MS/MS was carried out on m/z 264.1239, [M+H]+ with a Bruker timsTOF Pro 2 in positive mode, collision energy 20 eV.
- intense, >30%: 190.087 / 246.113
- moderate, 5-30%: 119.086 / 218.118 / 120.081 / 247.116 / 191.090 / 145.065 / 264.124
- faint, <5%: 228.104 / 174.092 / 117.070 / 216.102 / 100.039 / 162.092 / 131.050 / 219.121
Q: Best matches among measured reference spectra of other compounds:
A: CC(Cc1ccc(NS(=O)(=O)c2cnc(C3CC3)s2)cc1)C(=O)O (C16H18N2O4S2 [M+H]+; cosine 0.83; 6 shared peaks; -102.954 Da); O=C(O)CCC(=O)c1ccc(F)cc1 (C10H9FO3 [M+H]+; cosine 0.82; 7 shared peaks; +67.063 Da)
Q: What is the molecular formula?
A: C14H17NO4
Q: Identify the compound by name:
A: 1-(2,3-dihydroxypropyl)-3-methyl-3-phenylpyrrolidine-2,5-dione
Q: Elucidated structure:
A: CC1(c2ccccc2)CC(=O)N(CC(O)CO)C1=O
